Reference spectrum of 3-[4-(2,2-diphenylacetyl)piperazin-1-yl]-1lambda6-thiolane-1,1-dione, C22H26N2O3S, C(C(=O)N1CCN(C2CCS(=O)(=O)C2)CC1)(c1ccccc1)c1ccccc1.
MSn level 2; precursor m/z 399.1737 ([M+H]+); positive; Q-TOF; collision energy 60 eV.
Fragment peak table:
over 30% | 167.0863 / 165.0707 / 152.0629
5 to 30% | 125.1081 / 87.0920
up to 5% | 205.1011 / 162.0588 / 151.0555 / 141.0707
